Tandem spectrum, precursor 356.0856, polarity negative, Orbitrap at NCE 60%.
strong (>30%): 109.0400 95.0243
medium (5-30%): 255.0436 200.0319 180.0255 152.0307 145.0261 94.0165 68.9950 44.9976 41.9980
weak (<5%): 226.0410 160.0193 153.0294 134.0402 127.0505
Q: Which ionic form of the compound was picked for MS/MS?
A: [M+HCOO]-
Q: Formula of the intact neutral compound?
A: C14H12F3N3O2
Q: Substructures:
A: amide; methoxy; benzene ring; pyrimidine; trifluoromethyl
Q: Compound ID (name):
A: 2-METHOXY-N-{[2-(TRIFLUOROMETHYL)PHENYL]METHYL}PYRIMIDINE-5-CARBOXAMIDE
Q: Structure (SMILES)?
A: C(=O)(NCc1ccccc1C(F)(F)F)c1cnc(OC)nc1
